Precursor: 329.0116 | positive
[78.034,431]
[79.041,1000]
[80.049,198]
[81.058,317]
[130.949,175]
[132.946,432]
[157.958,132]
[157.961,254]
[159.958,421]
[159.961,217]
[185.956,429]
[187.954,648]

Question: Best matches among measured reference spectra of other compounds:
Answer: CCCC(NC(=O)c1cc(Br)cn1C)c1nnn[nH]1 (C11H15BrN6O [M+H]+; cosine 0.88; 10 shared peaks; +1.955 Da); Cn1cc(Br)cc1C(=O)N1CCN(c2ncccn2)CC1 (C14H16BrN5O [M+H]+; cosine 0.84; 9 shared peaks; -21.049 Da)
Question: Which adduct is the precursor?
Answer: [M+H]+
Question: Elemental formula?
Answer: C10H12BrF3N2O2
Question: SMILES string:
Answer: Cn1cc(Br)cc1C(=O)NCCC(O)C(F)(F)F
Question: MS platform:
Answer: Bruker timsTOF Pro 2
Question: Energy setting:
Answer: 60 eV
Question: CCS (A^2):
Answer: 159.8
